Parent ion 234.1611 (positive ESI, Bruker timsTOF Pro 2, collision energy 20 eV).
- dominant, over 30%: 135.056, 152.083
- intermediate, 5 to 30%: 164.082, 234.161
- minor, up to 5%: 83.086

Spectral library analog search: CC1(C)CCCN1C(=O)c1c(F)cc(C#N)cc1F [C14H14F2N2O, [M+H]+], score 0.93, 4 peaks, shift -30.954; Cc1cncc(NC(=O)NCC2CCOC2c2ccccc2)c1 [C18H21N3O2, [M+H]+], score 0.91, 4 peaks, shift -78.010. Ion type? [M+H-H2O]+. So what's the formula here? C13H21N3O2. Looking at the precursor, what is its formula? C13H20N3O+. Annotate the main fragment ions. 164.082 C8H10N3O+; 152.083 C7H10N3O+; 135.056 C7H7N2O+; 83.086 C6H11+. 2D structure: CC(C)C(C)(O)CNC(=O)c1n[nH]c2c1CCC2. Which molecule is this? N-(2-hydroxy-2,3-dimethylbutyl)-1H,4H,5H,6H-cyclopenta[c]pyrazole-3-carboxamide.
